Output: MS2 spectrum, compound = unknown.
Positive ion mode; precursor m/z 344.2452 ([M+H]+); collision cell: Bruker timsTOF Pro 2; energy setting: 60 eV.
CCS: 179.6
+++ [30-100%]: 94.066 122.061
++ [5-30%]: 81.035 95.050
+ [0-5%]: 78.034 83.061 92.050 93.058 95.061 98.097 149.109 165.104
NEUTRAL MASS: 343.2372
PRECURSOR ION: C19H30N5O+
FRAGMENTS: 122.061 C7H8NO+, 95.061 C5H7N2+, 94.066 C6H8N+, 92.050 C6H6N+
FORMULA: C19H29N5O
RDBE: 8
GROUPS: phenol; tertiary amine; pyridine; piperidine; pyrazole
SMILES: Cc1ccc(O)c(CN(C)CC2CCCN(C)C2c2ccnn2C)n1
